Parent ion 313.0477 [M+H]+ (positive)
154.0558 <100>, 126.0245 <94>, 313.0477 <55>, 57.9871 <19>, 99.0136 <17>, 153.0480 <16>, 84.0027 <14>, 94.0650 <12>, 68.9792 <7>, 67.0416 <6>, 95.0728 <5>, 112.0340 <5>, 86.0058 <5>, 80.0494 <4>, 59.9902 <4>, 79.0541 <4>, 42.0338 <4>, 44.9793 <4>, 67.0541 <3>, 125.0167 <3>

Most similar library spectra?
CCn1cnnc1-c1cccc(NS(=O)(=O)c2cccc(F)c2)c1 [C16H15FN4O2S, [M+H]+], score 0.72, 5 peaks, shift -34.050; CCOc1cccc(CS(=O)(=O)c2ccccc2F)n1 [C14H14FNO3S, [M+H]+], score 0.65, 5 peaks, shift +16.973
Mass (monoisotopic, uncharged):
312.0402
Chemical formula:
C13H13FN2O2S2
Structure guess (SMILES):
O=S(=O)(Nc1nc2c(s1)CCCC2)c1ccc(F)cc1
Instrument:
Orbitrap ID-X, MSn scans merged into one pseudo-MS2
Energy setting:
NCE 20/30/40/60 merged
